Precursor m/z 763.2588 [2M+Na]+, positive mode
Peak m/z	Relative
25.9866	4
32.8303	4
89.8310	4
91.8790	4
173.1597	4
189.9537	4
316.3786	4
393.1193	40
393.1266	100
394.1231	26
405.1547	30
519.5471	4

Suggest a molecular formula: C20H19FN2O4. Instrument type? Bruker timsTOF Pro 2. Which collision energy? 60 eV. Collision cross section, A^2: 264.5.
